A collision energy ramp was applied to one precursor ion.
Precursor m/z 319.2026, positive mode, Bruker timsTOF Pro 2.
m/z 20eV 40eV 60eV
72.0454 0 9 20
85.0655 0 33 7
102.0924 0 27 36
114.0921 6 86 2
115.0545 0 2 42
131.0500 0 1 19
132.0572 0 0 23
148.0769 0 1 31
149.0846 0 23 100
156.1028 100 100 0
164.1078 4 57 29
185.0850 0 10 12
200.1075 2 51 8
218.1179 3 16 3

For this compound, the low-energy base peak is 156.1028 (C8H14NO2+) and the high-energy base peak is 149.0846 (C9H11NO+).
ADDUCT	[M+H]+
FRAGMENTS	218.1179 C13H16NO2+; 200.1075 C13H14NO+; 185.0850 C12H11NO+; 164.1078 C10H14NO+; 156.1028 C8H14NO2+; 149.0846 C9H11NO+; 148.0769 C9H10NO+; 132.0572 C9H8O+
FORMULA	C18H26N2O3
SMILES	C(C)(C)(C)C(=O)NCCC(=O)Nc1c(OC)ccc2c1CCC2
NAME	N-{2-[(5-methoxy-2,3-dihydro-1H-inden-4-yl)carbamoyl]ethyl}-2,2-dimethylpropanamide
